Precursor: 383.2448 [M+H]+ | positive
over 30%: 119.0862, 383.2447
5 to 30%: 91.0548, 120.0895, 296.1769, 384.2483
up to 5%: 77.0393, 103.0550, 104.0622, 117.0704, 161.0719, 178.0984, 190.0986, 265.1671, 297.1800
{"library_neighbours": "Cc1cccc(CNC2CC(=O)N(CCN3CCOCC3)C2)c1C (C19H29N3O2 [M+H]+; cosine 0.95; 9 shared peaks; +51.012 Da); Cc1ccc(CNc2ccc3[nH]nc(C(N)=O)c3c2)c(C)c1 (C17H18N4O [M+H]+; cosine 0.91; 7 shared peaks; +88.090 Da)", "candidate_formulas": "C15H30N10S (-0.1 ppm), C22H30N4O2 (+1.7 ppm), C21H35ClN2O2 (-3.1 ppm), C18H36ClFN2O3 (-6.1 ppm), C17H28F2N8 (-7.8 ppm); 42 CHNOPSFCl formulas within 10 ppm", "formula": "C22H30N4O2", "precursor_ion": "C22H31N4O2+", "fragments": "296.1769 C18H22N3O+, 265.1671 C13H21N4O2+, 178.0984 C9H12N3O+, 119.0862 C9H11+, 91.0548 C7H7+", "smiles": "Cc1ccc(CNCC2CCn3ncc(C(=O)N4CCOCC4)c3C2)c(C)c1", "instrument": "Bruker timsTOF Pro 2", "collision_energy": "20/40/60 eV combined", "ccs": "194.8"}
